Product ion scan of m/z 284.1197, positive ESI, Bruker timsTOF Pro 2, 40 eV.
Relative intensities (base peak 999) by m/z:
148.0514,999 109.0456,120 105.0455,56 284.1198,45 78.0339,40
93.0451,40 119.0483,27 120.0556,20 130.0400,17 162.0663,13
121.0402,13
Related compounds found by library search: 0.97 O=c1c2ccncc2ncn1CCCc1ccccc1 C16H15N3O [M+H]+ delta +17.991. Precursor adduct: [M+H]+. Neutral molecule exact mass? 283.1121. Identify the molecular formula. C16H14FN3O. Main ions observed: 148.0514 C7H6N3O+; 109.0456 C7H6F+. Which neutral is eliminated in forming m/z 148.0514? C9H9F. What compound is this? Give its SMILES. O=c1c2ccncc2ncn1CCCc1cccc(F)c1.
